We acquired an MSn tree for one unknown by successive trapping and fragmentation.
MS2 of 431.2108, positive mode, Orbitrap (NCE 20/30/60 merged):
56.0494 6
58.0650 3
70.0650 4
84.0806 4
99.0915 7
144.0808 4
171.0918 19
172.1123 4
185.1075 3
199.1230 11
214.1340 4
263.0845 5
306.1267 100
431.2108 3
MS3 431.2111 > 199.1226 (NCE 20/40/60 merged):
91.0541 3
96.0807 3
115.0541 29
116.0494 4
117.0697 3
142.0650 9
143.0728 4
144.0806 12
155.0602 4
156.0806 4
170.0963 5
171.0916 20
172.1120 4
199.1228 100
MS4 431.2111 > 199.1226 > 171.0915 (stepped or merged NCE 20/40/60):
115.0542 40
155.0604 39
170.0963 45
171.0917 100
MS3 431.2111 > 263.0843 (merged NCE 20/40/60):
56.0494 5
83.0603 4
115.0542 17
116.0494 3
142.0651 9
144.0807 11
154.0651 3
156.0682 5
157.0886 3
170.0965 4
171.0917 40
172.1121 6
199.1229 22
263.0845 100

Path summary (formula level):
C22H31N4O3S+ -(C9H16N2O)-> C13H15N2O2S+
{"adduct": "[M+H]+", "formula": "C22H30N4O3S", "smiles": "CC1=C(c2ccccc2)S(=O)(=O)N=C1N1CCCN(C(=O)NC2CCCCC2)CC1", "name": "N-CYCLOHEXYL-4-(4-METHYL-1,1-DIOXIDO-5-PHENYL-3-ISOTHIAZOLYL)-1,4-DIAZEPANE-1-CARBOXAMIDE"}
